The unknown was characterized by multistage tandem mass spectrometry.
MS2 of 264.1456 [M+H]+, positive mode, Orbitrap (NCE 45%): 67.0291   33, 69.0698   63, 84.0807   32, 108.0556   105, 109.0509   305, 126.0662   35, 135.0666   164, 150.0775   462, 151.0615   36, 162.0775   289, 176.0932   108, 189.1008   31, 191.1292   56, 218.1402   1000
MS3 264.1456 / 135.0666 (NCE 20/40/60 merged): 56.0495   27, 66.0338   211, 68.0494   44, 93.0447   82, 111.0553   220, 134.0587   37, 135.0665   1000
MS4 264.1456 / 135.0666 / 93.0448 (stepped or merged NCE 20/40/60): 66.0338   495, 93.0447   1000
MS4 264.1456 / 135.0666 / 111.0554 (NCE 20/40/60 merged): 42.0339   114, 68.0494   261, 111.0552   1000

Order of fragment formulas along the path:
C12H18N5O2+, minus C6H11NO2 gives C6H7N4+, minus CH2N2 gives C5H5N2+
Neutral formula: C12H17N5O2
SMILES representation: C(=O)(O)C(CCCC)Nc1cc(C)nc2ncnn12
